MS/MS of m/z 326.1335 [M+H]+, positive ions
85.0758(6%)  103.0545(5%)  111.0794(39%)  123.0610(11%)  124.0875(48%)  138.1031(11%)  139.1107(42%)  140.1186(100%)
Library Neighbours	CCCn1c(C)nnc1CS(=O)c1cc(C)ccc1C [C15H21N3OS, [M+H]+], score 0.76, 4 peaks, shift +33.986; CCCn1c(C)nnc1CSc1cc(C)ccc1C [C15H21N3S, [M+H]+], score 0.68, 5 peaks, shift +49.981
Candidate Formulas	C15H20FN3O2S (+0.6 ppm), C8H20FN9S2 (-1.5 ppm), C11H20FN3O7 (-7.1 ppm); 46 CHNOPSFCl formulas within 10 ppm
Formula	C15H20FN3O2S
Precursor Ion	C15H21FN3O2S+
Smiles	CC(C)c1nnc(CS(=O)(=O)C(C)c2ccc(F)cc2)n1C
Instrument	Bruker timsTOF Pro 2
Collision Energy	40 eV
Ccs	174.4
